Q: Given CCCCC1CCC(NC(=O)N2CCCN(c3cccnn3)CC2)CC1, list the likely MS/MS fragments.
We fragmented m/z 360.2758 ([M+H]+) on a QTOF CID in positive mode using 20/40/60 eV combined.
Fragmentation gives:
#Peak m/z;Abund
179.1303;100
360.2768;70
136.0879;62
108.0565;21
205.1095;19
122.0723;11
162.1038;8
134.0724;7
177.0782;3
120.0570;2
